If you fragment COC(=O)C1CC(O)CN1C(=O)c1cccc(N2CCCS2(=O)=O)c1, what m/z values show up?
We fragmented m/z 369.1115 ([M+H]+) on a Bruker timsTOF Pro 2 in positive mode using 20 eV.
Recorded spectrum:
intense (> 30 %):
224.0384,309.0912,369.1123
moderate (5–30 %):
128.0711,226.0357,337.0863
faint (≤ 5 %):
311.0873
Collision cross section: 177.7
